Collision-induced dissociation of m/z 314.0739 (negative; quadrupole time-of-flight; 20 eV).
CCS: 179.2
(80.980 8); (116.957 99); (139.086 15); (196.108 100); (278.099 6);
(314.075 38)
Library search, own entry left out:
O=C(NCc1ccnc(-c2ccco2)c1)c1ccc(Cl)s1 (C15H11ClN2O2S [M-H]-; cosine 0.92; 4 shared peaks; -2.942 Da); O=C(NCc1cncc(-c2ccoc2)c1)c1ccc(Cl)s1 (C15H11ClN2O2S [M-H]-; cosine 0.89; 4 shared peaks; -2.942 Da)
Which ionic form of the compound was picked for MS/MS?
[M-H]-
Formula:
C13H18ClN3O2S
Proposed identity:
5-chloro-N-{1-[(methylcarbamoyl)methyl]piperidin-4-yl}thiophene-2-carboxamide
Which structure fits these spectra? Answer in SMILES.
CNC(=O)CN1CCC(NC(=O)c2ccc(Cl)s2)CC1
